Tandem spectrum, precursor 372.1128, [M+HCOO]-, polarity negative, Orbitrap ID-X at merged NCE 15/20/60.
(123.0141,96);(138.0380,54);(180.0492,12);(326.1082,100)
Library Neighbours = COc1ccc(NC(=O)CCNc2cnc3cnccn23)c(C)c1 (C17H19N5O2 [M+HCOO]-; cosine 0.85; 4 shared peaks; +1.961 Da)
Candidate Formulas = C8H18F5N5OS (-1.9 ppm), C18H18ClN3O (+2.3 ppm), C16H17N5OS (-2.4 ppm), C10H16F3N5O4 (-2.6 ppm), C11H20F2N3O4P (-4.1 ppm); 24 CHNOPSFCl formulas within 5 ppm
Formula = C16H17N5OS
Neutral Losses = CH2O2 (formic acid from the adduct) to 326.1082
Smiles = CSc1ccc(NC(=O)CCNc2cnc3cnccn23)cc1
Name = 3-({IMIDAZO[1,2-A]PYRAZIN-3-YL}AMINO)-N-[4-(METHYLSULFANYL)PHENYL]PROPANAMIDE
